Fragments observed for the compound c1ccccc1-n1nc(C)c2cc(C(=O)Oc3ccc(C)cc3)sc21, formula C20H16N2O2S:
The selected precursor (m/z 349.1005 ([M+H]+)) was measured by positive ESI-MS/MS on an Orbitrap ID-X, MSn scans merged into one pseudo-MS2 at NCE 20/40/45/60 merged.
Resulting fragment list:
77.0385; 91 "C6H5+"
91.0540; 52 "C7H7+"
95.0491; 43 "C6H7O+"
111.0136; 93
154.0650; 68
155.0602; 65
168.0682; 51
169.0760; 145
172.0215; 44
180.0682; 54
181.0760; 377
182.0838; 60
198.0246; 75 "C11H6N2S+"
199.0324; 312 "C11H7N2S+"
212.0404; 45 "C12H8N2S+"
213.0482; 985 "C12H9N2S+"
214.0560; 838 "C12H10N2S+"
227.0277; 113 "C12H7N2OS+"
241.0430; 75 "C13H9N2OS+"
349.1006; 999 "C20H17N2O2S+"
